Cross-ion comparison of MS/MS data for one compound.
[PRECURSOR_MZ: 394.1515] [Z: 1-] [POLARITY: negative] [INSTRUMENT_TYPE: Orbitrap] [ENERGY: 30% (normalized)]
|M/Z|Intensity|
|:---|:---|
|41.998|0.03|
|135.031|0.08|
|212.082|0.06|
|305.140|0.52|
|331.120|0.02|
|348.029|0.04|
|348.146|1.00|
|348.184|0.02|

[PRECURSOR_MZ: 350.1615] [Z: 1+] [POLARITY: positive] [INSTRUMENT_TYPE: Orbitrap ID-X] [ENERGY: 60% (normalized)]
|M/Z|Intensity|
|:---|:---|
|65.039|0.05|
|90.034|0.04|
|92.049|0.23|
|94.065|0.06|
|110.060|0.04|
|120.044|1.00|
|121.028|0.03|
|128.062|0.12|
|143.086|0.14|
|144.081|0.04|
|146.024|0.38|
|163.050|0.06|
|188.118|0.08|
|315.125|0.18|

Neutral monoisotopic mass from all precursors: 349.1533 from 394.1515 as [M+HCOO]-, 349.1542 from 350.1615 as [M+H]+.
Question: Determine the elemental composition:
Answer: C19H19N5O2
Question: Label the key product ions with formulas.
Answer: from the [M+H]+ precursor, 315.125 C19H15N4O+, 188.118 C11H14N3+, 146.024 C8H4NO2+, 120.044 C7H6NO+, 92.049 C6H6N+
Question: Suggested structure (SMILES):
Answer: [nH]1nc(NC(=O)c2ccc(NC(N)=O)cc2)cc1-c1cc(C)cc(C)c1
